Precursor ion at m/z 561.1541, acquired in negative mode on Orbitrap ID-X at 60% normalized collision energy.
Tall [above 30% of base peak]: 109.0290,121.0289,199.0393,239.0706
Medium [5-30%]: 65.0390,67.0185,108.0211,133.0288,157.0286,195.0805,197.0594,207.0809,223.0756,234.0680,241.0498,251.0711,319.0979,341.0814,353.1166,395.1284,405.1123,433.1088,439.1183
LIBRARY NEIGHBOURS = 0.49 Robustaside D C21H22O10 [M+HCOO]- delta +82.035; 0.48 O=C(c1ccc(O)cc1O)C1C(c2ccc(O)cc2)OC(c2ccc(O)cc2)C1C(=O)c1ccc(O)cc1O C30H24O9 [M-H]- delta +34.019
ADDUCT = [M-H]-
NEUTRAL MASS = 562.1628
FORMULA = C34H26O8
PRECURSOR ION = C34H25O8-
FRAGMENTS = 239.0706 C15H11O3-, 121.0289 C7H5O2-, 109.0290 C6H5O2-
CLASS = Phenylpropanoids and polyketides > 2-arylbenzofuran flavonoids
NP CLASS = Shikimates and Phenylpropanoids / Isoflavonoids / 2-arylbenzofurans
SMILES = CC1=CC2c3c(O)cc(-c4cc5ccc(O)cc5o4)cc3OC3(c4ccc(O)cc4O)Oc4cc(O)ccc4C(C1)C23
NAME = Albanol A
MAIN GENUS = Morus
